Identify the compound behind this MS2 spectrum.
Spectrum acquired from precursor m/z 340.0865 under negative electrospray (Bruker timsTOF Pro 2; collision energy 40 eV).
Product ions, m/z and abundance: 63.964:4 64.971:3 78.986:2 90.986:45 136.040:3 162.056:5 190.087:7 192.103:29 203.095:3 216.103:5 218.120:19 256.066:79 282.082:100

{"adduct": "[M-H]-", "neutral_mass": "341.0933", "precursor_ion": "C15H18NO6S-", "fragments": "282.082 C13H16NO4S-; 256.066 C11H14NO4S-; 218.120 C13H16NO2-; 192.103 C11H14NO2-; 90.986 C2H3O2S-", "formula": "C15H19NO6S", "rdbe": "7", "groups": "carboxylic acid, amide, benzene ring", "smiles": "CC1CN(C(=O)c2cccc(OCC(=O)O)c2)CCS(=O)(=O)C1"}
